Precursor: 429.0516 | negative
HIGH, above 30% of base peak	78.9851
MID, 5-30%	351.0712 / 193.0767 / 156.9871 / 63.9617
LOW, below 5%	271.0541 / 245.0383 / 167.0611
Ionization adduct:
[M-H]-
Mass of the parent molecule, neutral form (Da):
430.0588
Suggest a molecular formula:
C18H20ClFN2O3S2
Proposed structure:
c1ccc(Cl)cc1CSCCNC(=O)CN(c1ccc(F)cc1)S(C)(=O)=O
MS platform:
Orbitrap ID-X
Energy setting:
NCE 20
